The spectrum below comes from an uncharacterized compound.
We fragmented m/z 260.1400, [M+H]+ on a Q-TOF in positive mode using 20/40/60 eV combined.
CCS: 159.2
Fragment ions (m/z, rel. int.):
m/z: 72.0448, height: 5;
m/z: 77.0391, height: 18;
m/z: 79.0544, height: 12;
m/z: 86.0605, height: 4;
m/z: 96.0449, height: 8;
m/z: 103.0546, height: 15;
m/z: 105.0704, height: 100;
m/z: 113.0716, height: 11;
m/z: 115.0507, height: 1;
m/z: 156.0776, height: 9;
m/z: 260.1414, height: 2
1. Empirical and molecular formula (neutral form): C14H17N3O2
2. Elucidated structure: Cc1noc(C)c1NC(=O)NC(C)c1ccccc1
